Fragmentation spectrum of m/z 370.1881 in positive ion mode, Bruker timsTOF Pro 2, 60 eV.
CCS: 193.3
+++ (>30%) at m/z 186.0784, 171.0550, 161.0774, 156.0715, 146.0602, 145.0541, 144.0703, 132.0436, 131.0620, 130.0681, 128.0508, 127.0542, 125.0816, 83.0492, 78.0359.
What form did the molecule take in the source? [M+H]+
Anyone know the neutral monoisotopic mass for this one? 369.1801
Which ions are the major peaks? 186.0784 C9H8N5+; 144.0703 C9H8N2+; 131.0620 C8H7N2+; 128.0508 C9H6N+; 83.0492 C5H7O+; 78.0359 C5H4N+
Formula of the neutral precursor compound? C19H23N5O3
Present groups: lactam, methoxy, urea, benzene ring, pyrrolidine, pyrazole
Proposed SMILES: O=C1CC2(CCN(C(=O)NCc3ccn(-c4ccc(OC)cc4)n3)C2)CN1
